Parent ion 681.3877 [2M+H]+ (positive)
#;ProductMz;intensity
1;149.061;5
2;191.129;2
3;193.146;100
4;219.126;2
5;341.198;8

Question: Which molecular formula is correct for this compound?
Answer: C19H24N4O2
Question: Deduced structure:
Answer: CCc1ccc(O)c(C(=O)N2CCC(c3nncn3C3CC3)CC2)c1
Question: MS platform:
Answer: Bruker timsTOF Pro 2
Question: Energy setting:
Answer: 60 eV
Question: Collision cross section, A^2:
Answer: 256.7
